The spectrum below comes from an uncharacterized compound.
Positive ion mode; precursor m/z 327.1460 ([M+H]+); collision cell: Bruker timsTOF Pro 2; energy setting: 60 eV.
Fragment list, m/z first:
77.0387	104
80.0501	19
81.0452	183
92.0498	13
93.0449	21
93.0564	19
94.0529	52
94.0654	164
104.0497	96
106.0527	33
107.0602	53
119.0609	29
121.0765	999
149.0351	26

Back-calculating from [M+H]+, 327.1460 - 1.0073 yields a neutral mass of 326.1387 Da.
Mass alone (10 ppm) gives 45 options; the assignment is C17H18N4O3, error +2.6 ppm, RDBE 11.
Fragment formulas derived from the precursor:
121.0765 C7H9N2+, loss of C10H10N2O3
104.0497 C7H6N+, loss of C10H13N3O3
94.0654 C6H8N+, loss of C11H11N3O3
81.0452 C4H5N2+, loss of C13H14N2O3
77.0387 C6H5+, loss of C11H14N4O3; phenyl
Rough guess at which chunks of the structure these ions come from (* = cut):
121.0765 *C1CCn2cncc2C1
Verdict: 3-(2,4-dimethoxyphenyl)-5-{5H,6H,7H,8H-imidazo[1,5-a]pyridin-7-yl}-1,2,4-oxadiazole, formula C17H18N4O3, SMILES COc1ccc(-c2noc(C3CCn4cncc4C3)n2)c(OC)c1.
